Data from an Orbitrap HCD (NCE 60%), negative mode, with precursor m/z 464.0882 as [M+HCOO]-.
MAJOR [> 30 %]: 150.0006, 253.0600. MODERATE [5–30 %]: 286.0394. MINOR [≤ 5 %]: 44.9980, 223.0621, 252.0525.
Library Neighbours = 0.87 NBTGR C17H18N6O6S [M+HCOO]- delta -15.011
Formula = C17H17N5O6S
Rdbe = 12
Class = Purine nucleosides
Smiles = O=[N+]([O-])c1ccc(CSc2ncnc3c2ncn3C2OC(CO)C(O)C2O)cc1
